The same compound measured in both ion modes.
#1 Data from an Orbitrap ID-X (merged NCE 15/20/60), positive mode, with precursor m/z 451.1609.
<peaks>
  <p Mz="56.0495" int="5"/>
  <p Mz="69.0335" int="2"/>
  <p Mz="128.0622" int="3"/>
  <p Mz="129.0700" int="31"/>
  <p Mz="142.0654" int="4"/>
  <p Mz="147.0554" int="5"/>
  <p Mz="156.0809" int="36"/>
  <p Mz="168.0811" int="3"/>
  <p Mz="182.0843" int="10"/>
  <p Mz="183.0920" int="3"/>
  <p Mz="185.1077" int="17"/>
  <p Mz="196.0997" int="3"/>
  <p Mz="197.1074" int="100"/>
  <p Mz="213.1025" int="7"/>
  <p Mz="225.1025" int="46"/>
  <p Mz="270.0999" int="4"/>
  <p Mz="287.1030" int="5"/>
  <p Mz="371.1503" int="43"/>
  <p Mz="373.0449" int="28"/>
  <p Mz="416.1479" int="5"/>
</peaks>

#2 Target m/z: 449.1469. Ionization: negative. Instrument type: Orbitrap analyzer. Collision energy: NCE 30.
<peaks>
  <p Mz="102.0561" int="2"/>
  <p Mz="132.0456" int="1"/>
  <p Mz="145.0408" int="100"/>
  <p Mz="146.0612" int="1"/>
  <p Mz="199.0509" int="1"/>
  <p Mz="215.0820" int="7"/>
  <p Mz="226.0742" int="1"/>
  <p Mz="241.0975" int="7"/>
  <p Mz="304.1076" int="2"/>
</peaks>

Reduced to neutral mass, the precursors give 450.1536 from 451.1609 as [M+H]+, 450.1542 from 449.1469 as [M-H]-.
What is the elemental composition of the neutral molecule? C23H22N4O6
Which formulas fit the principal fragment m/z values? from the [M-H]- precursor, 241.0975 C14H13N2O2-; 215.0820 C12H11N2O2-; 145.0408 C8H5N2O-
Compound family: Organoheterocyclic compounds > Diazanaphthalenes > Benzodiazines
Structure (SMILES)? CC1(C)C(=O)N2c3ccccc3C(O)(CC(C(=O)O)n3cnc4ccccc4c3=O)C2N1O
